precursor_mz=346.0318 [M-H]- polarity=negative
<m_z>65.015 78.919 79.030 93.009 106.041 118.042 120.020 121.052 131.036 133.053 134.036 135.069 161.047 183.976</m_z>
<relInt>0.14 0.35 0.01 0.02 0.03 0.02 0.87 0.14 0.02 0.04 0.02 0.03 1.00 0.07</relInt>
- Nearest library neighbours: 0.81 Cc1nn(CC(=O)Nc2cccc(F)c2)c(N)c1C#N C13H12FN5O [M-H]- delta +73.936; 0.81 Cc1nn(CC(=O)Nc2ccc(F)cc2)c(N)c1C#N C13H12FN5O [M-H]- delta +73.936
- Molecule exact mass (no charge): 347.0382
- What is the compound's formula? C14H14BrN5O
- Diagnostic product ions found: 78.919 = bromide
- Contained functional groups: amide; nitrile; benzene ring; pyrazole; aryl bromide
- Inferred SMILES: Brc1ccc(NC(=O)Cn2nc(C)c(C#N)c2N)cc1C
- Instrument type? Bruker timsTOF Pro 2
- Energy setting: 40 eV
- CCS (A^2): 177.3
